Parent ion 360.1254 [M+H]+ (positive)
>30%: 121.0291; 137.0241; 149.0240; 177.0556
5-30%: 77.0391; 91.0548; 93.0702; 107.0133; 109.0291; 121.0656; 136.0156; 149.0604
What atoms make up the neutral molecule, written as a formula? C19H18FNO5. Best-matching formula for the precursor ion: C19H19FNO5+. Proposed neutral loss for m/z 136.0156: C12H15FNO2. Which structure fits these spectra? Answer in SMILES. O=C(NCC(C(=O)O)c1ccc(F)cc1)c1ccc2c(c1)OCCCO2. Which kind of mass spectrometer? Bruker timsTOF Pro 2. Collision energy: 60 eV. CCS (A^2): 184.6.
